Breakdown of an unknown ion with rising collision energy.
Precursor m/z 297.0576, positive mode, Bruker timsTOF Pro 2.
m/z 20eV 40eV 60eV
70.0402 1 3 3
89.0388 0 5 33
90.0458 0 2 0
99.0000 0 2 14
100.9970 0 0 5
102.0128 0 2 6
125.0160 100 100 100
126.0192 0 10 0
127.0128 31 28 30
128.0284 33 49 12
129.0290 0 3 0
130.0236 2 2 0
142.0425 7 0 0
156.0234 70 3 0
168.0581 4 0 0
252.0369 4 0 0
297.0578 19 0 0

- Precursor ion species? [M+H]+
- Best-fit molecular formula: C12H13ClN4OS
- Give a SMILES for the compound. CC(Sc1nnc[nH]1)C(=O)NCc1ccc(Cl)cc1
